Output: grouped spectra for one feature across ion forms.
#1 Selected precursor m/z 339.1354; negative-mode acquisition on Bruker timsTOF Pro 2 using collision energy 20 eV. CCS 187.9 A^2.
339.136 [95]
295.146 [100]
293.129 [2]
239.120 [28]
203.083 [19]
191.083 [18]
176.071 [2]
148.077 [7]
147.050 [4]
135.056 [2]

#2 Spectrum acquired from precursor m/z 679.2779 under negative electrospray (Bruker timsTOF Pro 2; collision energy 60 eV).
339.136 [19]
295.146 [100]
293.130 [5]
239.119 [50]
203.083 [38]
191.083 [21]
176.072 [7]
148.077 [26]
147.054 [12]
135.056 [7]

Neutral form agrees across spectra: 340.1427 from 339.1354 as [M-H]-; 340.1426 from 679.2779 as [2M-H]-.
- Give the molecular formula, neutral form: C19H20N2O4
- Fragment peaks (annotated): from the [2M-H]- precursor, 295.146 C18H19N2O2-; 239.119 C15H15N2O-; 203.083 C11H11N2O2-; 191.083 C10H11N2O2-; 148.077 C9H10NO-
- Compound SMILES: C(=O)(CC)Nc1cccc(C(=O)NC(Cc2ccccc2)C(=O)O)c1
- What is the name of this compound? 3-phenyl-2-[(3-propanamidophenyl)formamido]propanoic acid
